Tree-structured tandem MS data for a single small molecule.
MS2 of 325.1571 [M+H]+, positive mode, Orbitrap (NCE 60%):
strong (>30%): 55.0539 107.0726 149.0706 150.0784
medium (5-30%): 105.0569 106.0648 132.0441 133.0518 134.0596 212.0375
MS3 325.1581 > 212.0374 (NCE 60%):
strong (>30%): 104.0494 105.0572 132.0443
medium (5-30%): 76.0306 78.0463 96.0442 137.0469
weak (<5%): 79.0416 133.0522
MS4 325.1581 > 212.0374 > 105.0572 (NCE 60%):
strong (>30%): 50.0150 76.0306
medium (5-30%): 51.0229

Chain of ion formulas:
C16H25N2O3S+ -(C7H15N)-> C9H10NO3S+ -(C2H3O3S)-> C7H7N+
{"formula": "C16H24N2O3S", "smiles": "CN(c1ccc(C(=O)NC2CCCCCC2)cc1)S(C)(=O)=O"}
